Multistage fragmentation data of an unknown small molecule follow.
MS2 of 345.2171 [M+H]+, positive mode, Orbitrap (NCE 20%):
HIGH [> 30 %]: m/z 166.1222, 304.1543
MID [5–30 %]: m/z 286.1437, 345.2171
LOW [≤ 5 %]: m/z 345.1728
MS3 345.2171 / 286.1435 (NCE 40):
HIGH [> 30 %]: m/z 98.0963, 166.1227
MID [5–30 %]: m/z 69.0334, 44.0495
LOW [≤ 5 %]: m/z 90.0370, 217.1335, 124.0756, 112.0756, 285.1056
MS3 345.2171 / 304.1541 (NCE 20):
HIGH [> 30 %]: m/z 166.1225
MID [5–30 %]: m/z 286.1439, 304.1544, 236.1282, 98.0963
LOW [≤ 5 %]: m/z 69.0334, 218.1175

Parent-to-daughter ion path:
C20H29N2O3+, minus C3H9N gives C17H20NO3+
1. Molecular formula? C20H28N2O3
2. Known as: 4-[(1-CYCLOPROPANECARBONYLPIPERIDIN-3-YL)METHOXY]-N-(PROPAN-2-YL)BENZAMIDE
3. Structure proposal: CC(C)NC(=O)c1ccc(OCC2CCCN(C(=O)C3CC3)C2)cc1
